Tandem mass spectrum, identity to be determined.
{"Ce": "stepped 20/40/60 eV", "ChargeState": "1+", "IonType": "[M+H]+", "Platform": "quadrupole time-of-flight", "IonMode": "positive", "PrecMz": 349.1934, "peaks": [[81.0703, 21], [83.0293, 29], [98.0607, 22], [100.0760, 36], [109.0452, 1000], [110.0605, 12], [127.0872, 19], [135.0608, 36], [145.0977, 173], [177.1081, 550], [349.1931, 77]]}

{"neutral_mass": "348.1849", "precursor_ion": "C19H26FN2O3+", "diagnostic_ions": "109.0452 = fluorobenzyl", "formula": "C19H25FN2O3", "smiles": "N1(C(=O)C2(c3ccc(F)cc3)CCCCC2)CCC(O)(C(N)=O)CC1"}
